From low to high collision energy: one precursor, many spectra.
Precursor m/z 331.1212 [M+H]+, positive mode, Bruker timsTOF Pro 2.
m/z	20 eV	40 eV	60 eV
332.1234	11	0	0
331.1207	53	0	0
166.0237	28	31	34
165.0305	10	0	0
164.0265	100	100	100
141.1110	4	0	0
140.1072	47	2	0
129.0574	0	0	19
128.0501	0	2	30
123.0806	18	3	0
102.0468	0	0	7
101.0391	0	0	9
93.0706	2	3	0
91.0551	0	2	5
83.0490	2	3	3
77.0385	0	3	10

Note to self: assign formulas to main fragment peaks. 164.0265 C9H7ClN+; 140.1072 C8H14NO+; 129.0574 C9H7N+; 128.0501 C9H6N+; 123.0806 C8H11O+
Composition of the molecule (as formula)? C18H19ClN2O2
Assigned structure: C#CC(NC(=O)Cc1c[nH]c2cccc(Cl)c12)C1CCOCC1
